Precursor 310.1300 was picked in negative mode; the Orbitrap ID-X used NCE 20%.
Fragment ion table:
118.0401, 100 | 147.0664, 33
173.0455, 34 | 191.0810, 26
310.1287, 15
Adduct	[M-H]-
Formula	C16H17N5O2
Rdbe	11
Name	1-(4-methoxybenzyl)-3-([1,2,4]triazolo[4,3-a]pyridin-3-ylmethyl)urea
Smiles	COc1ccc(CNC(=O)NCc2nnc3ccccn23)cc1
